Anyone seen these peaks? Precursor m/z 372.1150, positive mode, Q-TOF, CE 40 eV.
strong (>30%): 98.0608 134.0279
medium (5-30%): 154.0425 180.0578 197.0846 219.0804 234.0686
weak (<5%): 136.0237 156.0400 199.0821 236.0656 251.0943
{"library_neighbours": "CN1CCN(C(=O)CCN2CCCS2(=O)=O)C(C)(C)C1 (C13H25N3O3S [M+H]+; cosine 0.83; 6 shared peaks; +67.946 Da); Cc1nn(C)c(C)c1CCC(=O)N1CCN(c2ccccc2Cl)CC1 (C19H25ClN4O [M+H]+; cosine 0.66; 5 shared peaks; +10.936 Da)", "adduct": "[M+H]+", "formula": "C16H22ClN3O3S", "fragments": "234.0686 C13H13ClNO+; 197.0846 C10H14ClN2+; 154.0425 C8H9ClN+; 134.0279 C4H8NO2S+; 98.0608 C5H8NO+", "smiles": "O=C(CCN1CCCS1(=O)=O)N1CCNCC1c1cccc(Cl)c1", "name": "2-{3-[2-(3-chlorophenyl)piperazin-1-yl]-3-oxopropyl}-1lambda6,2-thiazolidine-1,1-dione"}
